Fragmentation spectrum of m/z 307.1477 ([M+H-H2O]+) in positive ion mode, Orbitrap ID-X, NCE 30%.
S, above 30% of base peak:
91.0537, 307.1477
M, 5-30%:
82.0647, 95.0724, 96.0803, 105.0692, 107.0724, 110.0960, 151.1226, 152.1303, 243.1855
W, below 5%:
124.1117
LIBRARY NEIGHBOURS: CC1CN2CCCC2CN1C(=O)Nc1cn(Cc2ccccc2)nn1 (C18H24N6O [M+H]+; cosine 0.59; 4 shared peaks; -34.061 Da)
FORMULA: C16H24N2O3S
DIAGNOSTIC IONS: 91.0537 = benzyl/tropylium
SMILES: O=S(=O)(Cc1ccccc1)N1CCN(CC(O)C2CC2)CC1
